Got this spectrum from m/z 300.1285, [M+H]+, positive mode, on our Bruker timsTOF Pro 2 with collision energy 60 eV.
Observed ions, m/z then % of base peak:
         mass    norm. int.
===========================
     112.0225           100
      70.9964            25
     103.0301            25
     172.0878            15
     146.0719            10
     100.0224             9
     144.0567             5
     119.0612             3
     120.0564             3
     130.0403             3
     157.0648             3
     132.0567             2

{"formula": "C15H17N5S", "smiles": "Cc1ncc(CN2CCN(c3ccc(C#N)cn3)CC2)s1"}
